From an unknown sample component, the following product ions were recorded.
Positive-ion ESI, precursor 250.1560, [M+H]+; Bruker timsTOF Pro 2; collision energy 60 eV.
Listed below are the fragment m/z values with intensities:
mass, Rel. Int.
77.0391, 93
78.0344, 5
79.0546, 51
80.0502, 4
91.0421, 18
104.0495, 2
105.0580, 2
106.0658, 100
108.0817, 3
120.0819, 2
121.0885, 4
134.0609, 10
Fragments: 134.0609 C8H8NO+, 106.0658 C7H8N+, 91.0421 C6H5N+, 78.0344 C5H4N+, 77.0391 C6H5+
Formula: C13H19N3O2
Rdbe: 6
Smiles: Cc1ccc(C(=O)N2CCOC(CN)C2)c(C)n1
